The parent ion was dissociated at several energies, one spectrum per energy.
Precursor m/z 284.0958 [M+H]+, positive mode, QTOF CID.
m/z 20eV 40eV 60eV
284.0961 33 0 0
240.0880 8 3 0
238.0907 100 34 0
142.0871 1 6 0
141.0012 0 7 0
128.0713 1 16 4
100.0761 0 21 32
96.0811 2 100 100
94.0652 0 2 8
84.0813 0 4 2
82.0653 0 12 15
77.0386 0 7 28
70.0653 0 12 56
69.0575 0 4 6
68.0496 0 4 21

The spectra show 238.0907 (C12H16NO2S+) as the strongest signal at low energy, with 96.0811 (C6H10N+) taking its place at high energy.
Fragments: 238.0907 C12H16NO2S+, 128.0713 C6H10NO2+, 100.0761 C5H10NO+, 96.0811 C6H10N+, 82.0653 C5H8N+, 77.0386 C6H5+, 70.0653 C4H8N+, 68.0496 C4H6N+
Formula: C13H17NO4S
Smiles: O=C(O)C1CCCN1CCS(=O)(=O)c1ccccc1
Name: (2S)-1-[2-(benzenesulfonyl)ethyl]pyrrolidine-2-carboxylic acid
